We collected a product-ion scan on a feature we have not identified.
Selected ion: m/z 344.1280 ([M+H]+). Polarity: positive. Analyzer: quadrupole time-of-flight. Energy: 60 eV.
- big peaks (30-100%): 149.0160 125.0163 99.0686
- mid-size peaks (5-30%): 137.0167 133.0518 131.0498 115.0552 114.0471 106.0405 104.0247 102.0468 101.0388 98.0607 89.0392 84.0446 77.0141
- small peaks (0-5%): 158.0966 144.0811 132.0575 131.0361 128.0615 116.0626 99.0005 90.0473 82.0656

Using [M+H]+, the arithmetic 344.1280 - 1.0073 gives 343.1207 Da for M.
Of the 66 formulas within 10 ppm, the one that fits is C17H18ClN5O (+2.1 ppm, RDBE 11).
Key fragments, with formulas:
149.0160 C9H6Cl+, loss of C8H13N5O
125.0163 C7H6Cl+, loss of C10H13N5O; chlorobenzyl
114.0471 C9H6+, loss of C8H13ClN5O
104.0247 C5H2N3+, loss of C12H17ClN2O
102.0468 C8H6+, loss of C9H13ClN5O
101.0388 C8H5+, loss of C9H14ClN5O
98.0607 C5H8NO+, loss of C12H11ClN4
89.0392 C7H5+, loss of C10H14ClN5O
84.0446 C4H6NO+, loss of C13H13ClN4
Bond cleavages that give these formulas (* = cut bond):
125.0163 *C(*)c1ccc(Cl)cc1
104.0247 *c1cnc(C#N)cn1
98.0607 *C1CN(C)CCO1
84.0446 *C1CN(*)CCO1
The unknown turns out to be 5-{[(4-chlorophenyl)(4-methylmorpholin-2-yl)methyl]amino}pyrazine-2-carbonitrile; its formula is C17H18ClN5O and its SMILES is CN1CCOC(C(Nc2cnc(C#N)cn2)c2ccc(Cl)cc2)C1.
